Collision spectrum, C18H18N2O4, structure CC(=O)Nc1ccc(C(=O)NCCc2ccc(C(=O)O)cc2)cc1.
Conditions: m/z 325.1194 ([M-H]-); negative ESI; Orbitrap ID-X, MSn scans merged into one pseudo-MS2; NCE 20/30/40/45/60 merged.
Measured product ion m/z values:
# Abundant (>30%)
92.051 [C6H6N-]; 117.046 [C7H5N2-]; 135.056 [C7H7N2O-]; 177.067 [C9H9N2O2-]; 239.119 [C15H15N2O-]; 281.129 [C17H17N2O2-]
# Less abundant (5-30%)
41.998 [CNO-]; 283.109 [C16H15N2O3-]; 325.119 [C18H17N2O4-]
# Low abundance (<5%)
119.050 [C8H7O-]; 133.053 [C8H7NO-]; 147.056 [C8H7N2O-]; 189.067 [C10H9N2O2-]
